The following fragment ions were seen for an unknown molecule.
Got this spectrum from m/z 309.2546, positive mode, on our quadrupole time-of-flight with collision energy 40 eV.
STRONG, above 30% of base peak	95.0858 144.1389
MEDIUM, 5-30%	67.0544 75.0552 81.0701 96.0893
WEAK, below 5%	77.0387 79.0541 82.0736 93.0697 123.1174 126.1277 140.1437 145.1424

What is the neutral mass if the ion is [M+H]+? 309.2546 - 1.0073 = 308.2473 Da.
How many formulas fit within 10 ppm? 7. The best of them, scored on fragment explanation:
C11H32N8S +0.8 ppm, 26%
C18H32N2O2 +3.1 ppm, 93%
C23H32 -10.0 ppm, 66%
Flag: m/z 144.1389 has no C23H32-derived formula; C18H32N2O2 gives C8H18NO+.
The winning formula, C18H32N2O2, shows a +3.1 ppm deviation and RDBE 4.
Identify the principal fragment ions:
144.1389 C8H18NO+, loss of C10H15NO
123.1174 C9H15+, loss of C9H18N2O2
95.0858 C7H11+, loss of C11H22N2O2
93.0697 C7H9+, loss of C11H24N2O2
81.0701 C6H9+, loss of C12H24N2O2
79.0541 C6H7+, loss of C12H26N2O2
75.0552 C2H7N2O+, loss of C16H26O
67.0544 C5H7+, loss of C13H26N2O2
Substructures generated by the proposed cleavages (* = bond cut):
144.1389 *N(C)C1CCC(CO)CC1
123.1174 *C1CCCC(C2CC2)C1
75.0552 *NC(=O)N(*)C
What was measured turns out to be CN(C(=O)NC1CCCC(C2CC2)C1)C1CCC(CO)CC1, i.e. C18H32N2O2.
